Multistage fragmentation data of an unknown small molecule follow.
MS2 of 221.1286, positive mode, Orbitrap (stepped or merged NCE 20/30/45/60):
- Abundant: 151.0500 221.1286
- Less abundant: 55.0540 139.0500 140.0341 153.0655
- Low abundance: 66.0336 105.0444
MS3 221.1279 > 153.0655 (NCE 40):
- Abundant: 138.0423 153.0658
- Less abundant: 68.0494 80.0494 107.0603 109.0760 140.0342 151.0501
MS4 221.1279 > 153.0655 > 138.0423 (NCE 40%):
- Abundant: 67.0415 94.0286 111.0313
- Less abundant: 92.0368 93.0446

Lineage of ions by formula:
C12H17N2O2+ -(C5H8)-> C7H9N2O2+ -(CH3)-> C6H6N2O2+
adduct	[M+H]+
formula	C12H16N2O2
name	2-(2-ethylpyrrolidin-1-yl)pyridine-4-carboxylic acid
smiles	CCC1CCCN1c1cc(C(=O)O)ccn1
